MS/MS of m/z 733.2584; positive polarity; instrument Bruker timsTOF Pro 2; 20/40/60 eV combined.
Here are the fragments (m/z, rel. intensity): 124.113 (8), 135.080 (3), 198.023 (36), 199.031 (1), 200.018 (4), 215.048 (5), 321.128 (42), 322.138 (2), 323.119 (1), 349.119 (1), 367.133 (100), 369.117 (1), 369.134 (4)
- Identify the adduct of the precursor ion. [2M+H]+
- What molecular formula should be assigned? C17H22N2O5S
- Proper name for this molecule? 1-[3-(methylsulfamoyl)benzoyl]-octahydro-1H-indole-2-carboxylic acid
- Structural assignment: CNS(=O)(=O)c1cccc(C(=O)N2C(C(=O)O)CC3CCCCC32)c1
